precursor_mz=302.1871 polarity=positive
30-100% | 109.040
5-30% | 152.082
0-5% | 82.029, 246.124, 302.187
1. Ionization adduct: [M+H]+
2. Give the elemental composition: C17H23N3O2
3. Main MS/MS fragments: 152.082 C7H10N3O+; 109.040 C5H5N2O+
4. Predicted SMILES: c1cc(C(C)(C)C)ccc1OCCNC(=O)c1cnn(C)c1
5. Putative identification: N-[2-(4-tert-butylphenoxy)ethyl]-1-methyl-1H-pyrazole-4-carboxamide
6. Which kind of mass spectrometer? Bruker timsTOF Pro 2
7. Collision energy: stepped 20/40/60 eV
8. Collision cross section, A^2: 183.4
